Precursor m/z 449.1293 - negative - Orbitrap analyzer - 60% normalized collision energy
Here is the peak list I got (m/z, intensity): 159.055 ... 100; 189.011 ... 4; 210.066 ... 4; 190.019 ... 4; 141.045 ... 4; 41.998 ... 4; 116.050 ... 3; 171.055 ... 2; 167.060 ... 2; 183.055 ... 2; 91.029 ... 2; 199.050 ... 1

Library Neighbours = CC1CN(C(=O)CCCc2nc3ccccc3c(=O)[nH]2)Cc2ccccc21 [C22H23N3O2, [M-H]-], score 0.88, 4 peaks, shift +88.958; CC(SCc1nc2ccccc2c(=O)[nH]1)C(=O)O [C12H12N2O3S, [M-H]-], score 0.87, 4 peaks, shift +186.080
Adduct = [M-H]-
Neutral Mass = 450.1362
Candidate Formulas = C14H21F6N6O2P (-0.5 ppm), C23H22N4O4S (+0.9 ppm), C26H18F4N2O (+2.3 ppm); 146 CHNOPSFCl formulas within 5 ppm
Formula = C23H22N4O4S
Rdbe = 15
Groups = ester, amide, methoxy, thioether, benzene ring, indole, pyrimidine
Smiles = COC(=O)C(Cc1c[nH]c2ccccc12)NC(=O)CSCc1nc(=O)c2ccccc2[nH]1
